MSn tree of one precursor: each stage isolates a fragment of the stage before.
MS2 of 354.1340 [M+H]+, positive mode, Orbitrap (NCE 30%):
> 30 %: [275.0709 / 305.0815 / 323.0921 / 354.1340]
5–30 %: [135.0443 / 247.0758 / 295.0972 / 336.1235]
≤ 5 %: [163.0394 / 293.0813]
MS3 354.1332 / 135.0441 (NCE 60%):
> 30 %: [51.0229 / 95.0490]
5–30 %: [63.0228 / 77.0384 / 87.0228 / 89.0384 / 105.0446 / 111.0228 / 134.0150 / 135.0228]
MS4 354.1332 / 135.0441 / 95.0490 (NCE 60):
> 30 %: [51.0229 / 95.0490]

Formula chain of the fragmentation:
C20H20NO5+, minus C12H13NO3 gives C8H7O2+, minus C2O gives C6H7O+
- What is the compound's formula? C20H19NO5
- How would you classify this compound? Hexahydrobenzophenanthridine alkaloids
- Structure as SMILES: CN1Cc2c(ccc3c2OCO3)C2C(O)Cc3cc4c(cc3C21)OCO4
- So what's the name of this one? Chelidonine
- In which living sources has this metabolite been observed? Chelidonium majus, Stylophorum diphyllum, Sarcocapnos saetabensis, Sarcocapnos enneaphylla, among others
